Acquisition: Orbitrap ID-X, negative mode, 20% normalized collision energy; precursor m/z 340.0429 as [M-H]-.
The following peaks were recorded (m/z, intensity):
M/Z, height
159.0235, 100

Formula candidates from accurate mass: C13H15N3O4S2 (-0.6 ppm), C7H12ClF4N5O4 (-3.6 ppm), C13H9F6NO3 (+4.4 ppm); 50 CHNOPSFCl formulas within 5 ppm. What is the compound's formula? C13H15N3O4S2. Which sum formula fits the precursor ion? C13H14N3O4S2-. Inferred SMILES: Cc1c(S(=O)(=O)N2CCc3sccc3C2C(=O)O)cnn1C.
